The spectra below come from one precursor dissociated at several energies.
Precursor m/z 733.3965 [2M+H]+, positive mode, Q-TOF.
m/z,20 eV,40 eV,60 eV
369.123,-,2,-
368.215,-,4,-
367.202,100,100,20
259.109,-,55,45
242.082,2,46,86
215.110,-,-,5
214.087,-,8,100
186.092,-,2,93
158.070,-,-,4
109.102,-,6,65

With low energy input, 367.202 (C22H27N2O3+) is the prominent product ion; with high energy input, 214.087 (C13H12NO2+) is.
FRAGMENTS	367.202 C22H27N2O3+; 259.109 C14H15N2O3+; 242.082 C14H12NO3+; 214.087 C13H12NO2+; 186.092 C12H12NO+; 109.102 C8H13+
FORMULA	C22H26N2O3
SMILES	O=C(CN1C(=O)CC2(CCc3ccccc32)C1=O)NCCC1=CCCCC1
